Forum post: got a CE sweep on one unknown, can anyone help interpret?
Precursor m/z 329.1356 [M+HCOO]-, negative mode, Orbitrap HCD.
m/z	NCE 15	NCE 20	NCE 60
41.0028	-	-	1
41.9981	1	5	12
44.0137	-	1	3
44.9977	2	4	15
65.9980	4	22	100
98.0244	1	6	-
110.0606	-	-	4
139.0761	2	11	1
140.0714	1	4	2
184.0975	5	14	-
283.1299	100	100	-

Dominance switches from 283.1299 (C13H19N2O5-) to 65.9980 (C3NO-) across the collision energy range.
1. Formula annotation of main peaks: 283.1299 C13H19N2O5-; 184.0975 C9H14NO3-; 139.0761 C8H11O2-; 65.9980 C3NO-; 41.9981 CNO-
2. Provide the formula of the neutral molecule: C13H20N2O5
3. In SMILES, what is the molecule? COc1cc(C(=O)NC(CCO)C2CCOCC2)on1
